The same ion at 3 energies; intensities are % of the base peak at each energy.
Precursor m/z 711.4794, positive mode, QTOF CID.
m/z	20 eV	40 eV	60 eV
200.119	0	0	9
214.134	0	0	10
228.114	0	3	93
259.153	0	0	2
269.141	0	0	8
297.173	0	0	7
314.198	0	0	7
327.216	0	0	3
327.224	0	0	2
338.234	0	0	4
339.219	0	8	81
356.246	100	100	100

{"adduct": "[2M+H]+", "fragments": "356.246 C20H30N5O+; 339.219 C20H27N4O+; 228.114 C13H14N3O+", "formula": "C20H29N5O", "smiles": "c1(C2CC2)cc(C(=O)N2CCCC(C(C)N)C2)c2cnn(C(C)C)c2n1"}
